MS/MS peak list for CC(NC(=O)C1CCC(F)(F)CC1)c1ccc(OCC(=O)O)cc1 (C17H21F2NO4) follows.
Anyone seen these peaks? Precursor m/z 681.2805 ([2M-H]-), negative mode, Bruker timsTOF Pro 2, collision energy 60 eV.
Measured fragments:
#mass/charge	Abund
119.0499	1.00
133.0647	0.03
142.0675	0.47
162.0732	0.63
